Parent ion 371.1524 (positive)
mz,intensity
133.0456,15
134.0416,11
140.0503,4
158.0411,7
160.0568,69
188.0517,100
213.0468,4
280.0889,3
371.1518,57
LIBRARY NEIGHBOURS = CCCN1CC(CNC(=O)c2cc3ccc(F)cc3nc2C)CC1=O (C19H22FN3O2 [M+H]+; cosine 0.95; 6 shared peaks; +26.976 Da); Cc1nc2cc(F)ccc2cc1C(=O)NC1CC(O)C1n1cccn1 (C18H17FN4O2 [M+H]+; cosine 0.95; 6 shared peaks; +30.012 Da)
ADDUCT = [M+H]+
FORMULA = C19H19FN4O3
SMILES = COC1CC(c2nnc(C)o2)N(C(=O)c2cc3ccc(F)cc3nc2C)C1
NAME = 7-fluoro-3-[(2R,4R)-4-methoxy-2-(5-methyl-1,3,4-oxadiazol-2-yl)pyrrolidine-1-carbonyl]-2-methylquinoline
INSTRUMENT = Bruker timsTOF Pro 2
COLLISION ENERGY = 20/40/60 eV combined
CCS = 183.8
